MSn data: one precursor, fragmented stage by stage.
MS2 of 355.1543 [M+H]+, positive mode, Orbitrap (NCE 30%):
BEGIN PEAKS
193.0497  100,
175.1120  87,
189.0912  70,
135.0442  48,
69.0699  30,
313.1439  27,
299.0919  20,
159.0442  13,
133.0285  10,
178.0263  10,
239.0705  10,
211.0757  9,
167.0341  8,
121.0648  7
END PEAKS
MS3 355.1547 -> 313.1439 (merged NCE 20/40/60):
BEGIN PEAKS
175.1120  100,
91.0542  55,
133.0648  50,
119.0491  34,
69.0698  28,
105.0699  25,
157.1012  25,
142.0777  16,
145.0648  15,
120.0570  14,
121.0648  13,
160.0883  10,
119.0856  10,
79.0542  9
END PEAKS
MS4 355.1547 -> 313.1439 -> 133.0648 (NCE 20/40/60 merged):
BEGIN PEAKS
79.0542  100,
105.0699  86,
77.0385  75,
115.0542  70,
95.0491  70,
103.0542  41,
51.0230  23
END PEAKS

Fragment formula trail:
C21H23O5+ -(C2H2O)-> C19H21O4+ -(C10H12O3)-> C9H9O+
FORMULA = C21H22O5
NAME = Licochalcone D
SMILES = C(=Cc1ccc(O)c(O)c1OC)C(=O)c1ccc(O)c(CC=C(C)C)c1
MAIN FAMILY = Fabaceae
